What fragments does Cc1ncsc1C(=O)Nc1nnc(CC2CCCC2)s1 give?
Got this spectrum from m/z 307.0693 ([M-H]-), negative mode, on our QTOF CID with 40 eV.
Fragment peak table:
strong (>30%): 166.008 [C6H4N3OS-]
medium (5-30%): 70.996 98.007 [C4H4NS-]
CCS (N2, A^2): 177.6
